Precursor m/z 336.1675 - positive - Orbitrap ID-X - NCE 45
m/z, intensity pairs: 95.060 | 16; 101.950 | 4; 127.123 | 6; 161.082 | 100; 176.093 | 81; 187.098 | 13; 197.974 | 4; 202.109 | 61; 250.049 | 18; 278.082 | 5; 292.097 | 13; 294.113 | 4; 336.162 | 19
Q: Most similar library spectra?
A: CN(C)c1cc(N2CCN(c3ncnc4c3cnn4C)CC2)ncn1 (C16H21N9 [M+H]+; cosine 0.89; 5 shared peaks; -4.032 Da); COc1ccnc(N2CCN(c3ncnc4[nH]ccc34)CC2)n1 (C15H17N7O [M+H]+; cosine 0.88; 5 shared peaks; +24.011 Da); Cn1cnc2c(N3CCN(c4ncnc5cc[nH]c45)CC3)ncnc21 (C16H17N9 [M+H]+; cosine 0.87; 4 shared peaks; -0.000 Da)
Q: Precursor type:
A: [M+NH4]+
Q: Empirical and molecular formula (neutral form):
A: C15H18N4O4
Q: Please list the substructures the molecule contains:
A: ester, methoxy, benzene ring
Q: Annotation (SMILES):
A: n1c(OC)nc(N(C)C)nc1Oc1ccc(C(=O)OCC)cc1
